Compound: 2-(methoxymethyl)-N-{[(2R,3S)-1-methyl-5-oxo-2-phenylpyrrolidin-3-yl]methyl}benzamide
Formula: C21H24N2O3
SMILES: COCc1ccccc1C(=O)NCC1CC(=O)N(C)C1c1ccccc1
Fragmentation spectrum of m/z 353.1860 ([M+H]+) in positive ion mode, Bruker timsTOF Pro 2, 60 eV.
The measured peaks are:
strong (>30%): 91.0546 [C7H7+]
medium (5-30%): 115.0548 [C9H7+] 119.0497 [C8H7O+] 120.0812 [C8H10N+] 128.0624 [C10H8+] 129.0697 [C10H9+] 130.0660 [C9H8N+] 131.0814 146.0607 [C9H8NO+] 149.0602 [C9H9O2+] 154.0653 [C11H8N+] 155.0731 [C11H9N+]
weak (<5%): 65.0389 103.0546 [C8H7+] 116.0506 [C8H6N+] 116.0620 [C9H8+] 117.0695 [C9H9+] 118.0653 [C8H8N+] 134.0602 [C8H8NO+] 244.1111 [C18H14N+]
Collision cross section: 180.4
